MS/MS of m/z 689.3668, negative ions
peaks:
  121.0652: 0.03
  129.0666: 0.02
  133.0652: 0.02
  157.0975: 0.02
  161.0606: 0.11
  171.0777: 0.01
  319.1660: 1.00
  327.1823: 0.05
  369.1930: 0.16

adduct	[2M-H]-
formula	C19H27N3OS
groups	alcohol, secondary amine, benzene ring, piperidine, thiazole
smiles	Cc1cccc(CC(CO)NC2CCN(c3nc(C)cs3)CC2)c1
instrument	Bruker timsTOF Pro 2
collision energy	stepped 20/40/60 eV
ccs	261.4
